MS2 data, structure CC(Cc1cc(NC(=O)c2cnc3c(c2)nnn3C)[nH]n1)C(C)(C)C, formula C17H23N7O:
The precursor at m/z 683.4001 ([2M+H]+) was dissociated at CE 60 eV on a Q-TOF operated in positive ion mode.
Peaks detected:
80.0512 2
107.0614 41 C6H7N2+
133.0394 52 C7H5N2O+
208.1435 6 C11H18N3O+
257.1766 2
283.1545 22
284.1481 3
285.1723 2
296.1890 18
314.2003 23
324.1931 5 C17H22N7+
342.2041 100 C17H24N7O+
Collision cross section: 284.5
